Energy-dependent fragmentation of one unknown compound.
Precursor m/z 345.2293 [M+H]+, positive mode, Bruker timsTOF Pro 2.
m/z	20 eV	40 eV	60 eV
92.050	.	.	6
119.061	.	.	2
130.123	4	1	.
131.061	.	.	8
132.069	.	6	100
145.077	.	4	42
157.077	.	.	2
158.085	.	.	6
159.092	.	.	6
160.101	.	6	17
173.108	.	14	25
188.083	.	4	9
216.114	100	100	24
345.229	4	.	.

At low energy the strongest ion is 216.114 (C12H14N3O+), but at high energy 132.069 (C8H8N2+) outgrows it.
Molecular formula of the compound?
C19H28N4O2
Structure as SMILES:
CCn1c(CCNC(=O)N2CCC(C)C(OC)C2)nc2ccccc21
